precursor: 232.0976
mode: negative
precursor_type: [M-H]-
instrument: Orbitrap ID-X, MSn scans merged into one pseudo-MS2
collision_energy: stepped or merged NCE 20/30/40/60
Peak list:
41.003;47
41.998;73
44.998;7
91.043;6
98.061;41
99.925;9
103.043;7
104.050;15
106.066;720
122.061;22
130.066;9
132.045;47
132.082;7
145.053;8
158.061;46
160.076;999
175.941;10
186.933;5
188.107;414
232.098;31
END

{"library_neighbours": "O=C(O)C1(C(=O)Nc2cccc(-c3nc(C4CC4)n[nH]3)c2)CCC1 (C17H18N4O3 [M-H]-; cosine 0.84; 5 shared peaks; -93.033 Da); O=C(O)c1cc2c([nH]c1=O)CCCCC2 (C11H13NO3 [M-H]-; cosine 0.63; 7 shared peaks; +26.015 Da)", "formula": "C13H15NO3", "fragments": "188.107 C12H14NO-; 160.076 C10H10NO-; 132.045 C8H6NO-; 106.066 C7H8N-; 41.998 CNO-", "diagnostic_ions": "41.998 = cyanate", "smiles": "Cc1ccc(NC(=O)C2CCC2)cc1C(=O)O"}
